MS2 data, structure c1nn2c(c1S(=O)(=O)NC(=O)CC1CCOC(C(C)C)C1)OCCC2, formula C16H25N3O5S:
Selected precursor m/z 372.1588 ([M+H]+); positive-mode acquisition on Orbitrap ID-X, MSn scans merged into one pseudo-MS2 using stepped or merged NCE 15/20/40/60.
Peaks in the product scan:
m/z 41.039 intensidad 13; m/z 53.002 intensidad 11; m/z 55.054 intensidad 14; m/z 67.054 intensidad 19; m/z 69.070 intensidad 24; m/z 70.029 intensidad 11; m/z 81.070 intensidad 16; m/z 95.024 intensidad 10; m/z 95.085 intensidad 11; m/z 96.032 intensidad 11
m/z 109.101 intensidad 29; m/z 124.063 intensidad 30; m/z 168.138 intensidad 64; m/z 169.122 intensidad 31; m/z 187.017 intensidad 23; m/z 204.044 intensidad 100
